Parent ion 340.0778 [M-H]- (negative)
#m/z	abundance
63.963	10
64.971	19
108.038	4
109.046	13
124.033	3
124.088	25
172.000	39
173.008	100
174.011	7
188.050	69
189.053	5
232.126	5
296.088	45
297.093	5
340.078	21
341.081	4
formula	C14H16FN3O4S
fragments	296.088 C13H15FN3O2S-; 188.050 C6H10N3O2S-; 173.008 C7H6FO2S-; 124.088 C6H10N3-; 64.971 HO2S-
neutral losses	CO2 (carbon dioxide) to 296.088
smiles	CCN(c1cnn(C)c1)S(=O)(=O)c1cc(F)c(C)c(C(=O)O)c1
instrument	Bruker timsTOF Pro 2
collision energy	20/40/60 eV combined
ccs	170.8
